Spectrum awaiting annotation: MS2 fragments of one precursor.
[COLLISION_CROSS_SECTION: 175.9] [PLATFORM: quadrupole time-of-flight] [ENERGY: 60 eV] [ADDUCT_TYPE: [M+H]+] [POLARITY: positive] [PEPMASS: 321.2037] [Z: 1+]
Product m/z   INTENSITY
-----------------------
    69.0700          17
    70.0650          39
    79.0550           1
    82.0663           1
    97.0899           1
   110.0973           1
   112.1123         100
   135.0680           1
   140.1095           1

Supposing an [M+H]+ ion, M works out to 321.2037 - 1.0073 = 320.1964 Da.
formula_candidates=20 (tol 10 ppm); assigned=C15H24N6O2; error=+1.1 ppm; rdbe=7
Identify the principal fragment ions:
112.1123 C7H14N+, loss of C8H11N5O2
70.0650 C4H8N+, loss of C11H17N5O2
69.0700 C5H9+, loss of C10H16N6O2
The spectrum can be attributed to 3-methyl-7-[2-(4-methylpiperidin-1-yl)acetyl]-5H,6H,7H,8H-[1,2,4]triazolo[4,3-a]pyrazine-6-carboxamide, C15H24N6O2, Cc1nnc2n1CC(C(N)=O)N(C(=O)CN1CCC(C)CC1)C2.
